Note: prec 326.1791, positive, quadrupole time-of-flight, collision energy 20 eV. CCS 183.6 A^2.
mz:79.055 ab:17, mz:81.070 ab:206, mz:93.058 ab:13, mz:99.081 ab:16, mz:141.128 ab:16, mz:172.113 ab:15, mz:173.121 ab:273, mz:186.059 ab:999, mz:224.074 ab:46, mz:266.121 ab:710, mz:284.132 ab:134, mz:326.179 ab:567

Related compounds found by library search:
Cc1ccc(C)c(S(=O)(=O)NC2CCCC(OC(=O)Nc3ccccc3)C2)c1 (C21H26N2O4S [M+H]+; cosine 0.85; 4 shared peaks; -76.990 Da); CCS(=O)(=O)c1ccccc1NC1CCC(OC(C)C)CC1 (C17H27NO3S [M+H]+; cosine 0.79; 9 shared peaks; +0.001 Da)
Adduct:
[M+H]+
Determine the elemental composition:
C17H27NO3S
Fragment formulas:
266.121 C14H20NO2S+; 186.059 C8H12NO2S+; 173.121 C12H15N+
Substructure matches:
sulfone, aniline nitrogen, benzene ring
Structural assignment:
CCS(=O)(=O)c1ccc(NC2CCC(OC(C)C)CC2)cc1
